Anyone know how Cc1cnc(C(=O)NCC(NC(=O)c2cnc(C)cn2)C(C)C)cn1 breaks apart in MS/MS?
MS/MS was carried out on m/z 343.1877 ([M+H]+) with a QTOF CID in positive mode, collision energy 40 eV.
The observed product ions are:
66.034	2;
69.070	9 C5H9+;
93.045	82 C5H5N2+;
120.056	46 C6H6N3+;
121.040	100 C6H5N2O+;
138.067	27 C6H8N3O+;
150.067	33 C7H8N3O+;
164.082	3 C8H10N3O+;
188.119	3 C11H14N3+;
205.145	7 C11H17N4+;
206.129	17 C11H16N3O+
CCS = 185.8
